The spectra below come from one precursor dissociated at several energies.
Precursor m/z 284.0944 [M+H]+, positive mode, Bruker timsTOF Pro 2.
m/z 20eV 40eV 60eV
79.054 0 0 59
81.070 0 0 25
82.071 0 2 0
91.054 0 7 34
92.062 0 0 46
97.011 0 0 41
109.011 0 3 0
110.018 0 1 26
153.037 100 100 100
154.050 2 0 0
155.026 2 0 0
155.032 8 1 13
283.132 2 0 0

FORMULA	C13H17NO4S
SMILES	C(=O)(O)C1COCCN1C(=O)c1cc(CC)c(C)s1
